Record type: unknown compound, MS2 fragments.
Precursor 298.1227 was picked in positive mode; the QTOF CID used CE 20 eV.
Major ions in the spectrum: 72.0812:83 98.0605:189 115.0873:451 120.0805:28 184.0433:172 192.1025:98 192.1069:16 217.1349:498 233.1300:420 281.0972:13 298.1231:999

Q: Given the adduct [M+H]+, what is the neutral mass? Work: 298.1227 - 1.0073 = 297.1154 Da.
Neutral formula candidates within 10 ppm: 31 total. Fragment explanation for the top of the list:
C13H19N3O3S +2.4 ppm, 99%
C9H18F2N5O2P -4.0 ppm, 89%
C10H18ClF2N5O -4.6 ppm, 68%
C8H17F2N7OS -9.8 ppm, 63%
C13H16FN3O4 +9.9 ppm, 89%
Unlike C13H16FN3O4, C13H19N3O3S can explain m/z 281.0972, namely as C13H17N2O3S+.
Top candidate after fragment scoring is C13H19N3O3S at +2.4 ppm with RDBE 6.
Breaking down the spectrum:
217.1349 C13H17N2O+, loss of H3NO2S
184.0433 C8H10NO2S+, loss of C5H10N2O
115.0873 C5H11N2O+, loss of C8H9NO2S
98.0605 C5H8NO+, loss of C8H12N2O2S
72.0812 C4H10N+, loss of C9H10N2O3S
ID: CC(NC(=O)N1CCCC1)c1ccc(S(N)(=O)=O)cc1  FORMULA: C13H19N3O3S
Spatial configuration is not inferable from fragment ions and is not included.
